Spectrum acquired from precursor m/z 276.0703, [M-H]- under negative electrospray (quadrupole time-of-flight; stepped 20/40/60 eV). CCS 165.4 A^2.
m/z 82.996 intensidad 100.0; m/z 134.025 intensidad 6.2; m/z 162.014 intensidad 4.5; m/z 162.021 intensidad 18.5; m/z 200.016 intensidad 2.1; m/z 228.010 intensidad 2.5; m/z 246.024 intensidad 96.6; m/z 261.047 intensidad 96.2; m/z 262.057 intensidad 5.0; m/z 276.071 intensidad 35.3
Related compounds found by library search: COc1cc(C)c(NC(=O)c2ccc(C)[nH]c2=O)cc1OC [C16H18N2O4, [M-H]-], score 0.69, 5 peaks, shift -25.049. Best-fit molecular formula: C14H15NO3S. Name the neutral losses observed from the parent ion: CH3 (a methyl radical) to 261.047. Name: N-(4,5-dimethoxy-2-methylphenyl)thiophene-2-carboxamide. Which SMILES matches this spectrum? COc1cc(C)c(NC(=O)c2cccs2)cc1OC.
